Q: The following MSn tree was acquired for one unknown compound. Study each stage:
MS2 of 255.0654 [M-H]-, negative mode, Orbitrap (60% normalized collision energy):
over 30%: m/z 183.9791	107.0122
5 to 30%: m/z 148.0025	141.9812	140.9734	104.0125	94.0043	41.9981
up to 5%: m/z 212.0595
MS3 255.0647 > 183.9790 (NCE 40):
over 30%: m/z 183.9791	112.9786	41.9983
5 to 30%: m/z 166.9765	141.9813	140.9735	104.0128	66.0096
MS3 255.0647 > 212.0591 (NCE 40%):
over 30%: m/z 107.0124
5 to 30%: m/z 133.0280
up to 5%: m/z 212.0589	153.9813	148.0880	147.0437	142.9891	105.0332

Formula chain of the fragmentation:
C10H12ClN4O2- -(C5H11)-> C5HClN4O2-
C10H12ClN4O2- -(CHNO)-> C9H11ClN3O-
formula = C10H13ClN4O2
smiles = CCCCCn1c(=O)[nH]c(=O)c2[nH]c(Cl)nc21
